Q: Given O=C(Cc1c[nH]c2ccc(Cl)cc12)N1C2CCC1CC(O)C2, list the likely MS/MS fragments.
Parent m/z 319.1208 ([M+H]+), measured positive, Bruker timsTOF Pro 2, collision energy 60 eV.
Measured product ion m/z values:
LARGE (30-100%): [164.0266 [C9H7ClN+]]
MEDIUM (5-30%): [77.0382 [C6H5+], 128.0499 [C9H6N+], 128.1087 [C7H14NO+], 91.0546 [C7H7+], 129.0574 [C9H7N+]]
SMALL (0-5%): [93.0705 [C7H9+], 138.0198, 101.0375 [C8H5+], 82.0669 [C5H8N+], 102.0446, 110.9985]
CCS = 176.0
